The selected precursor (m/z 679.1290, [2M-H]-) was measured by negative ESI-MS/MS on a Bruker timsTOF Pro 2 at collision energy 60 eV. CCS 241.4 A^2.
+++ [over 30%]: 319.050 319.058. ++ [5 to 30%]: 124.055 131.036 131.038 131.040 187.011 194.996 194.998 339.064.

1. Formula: C15H14F2N2O3S
2. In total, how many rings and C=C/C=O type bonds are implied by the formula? 9
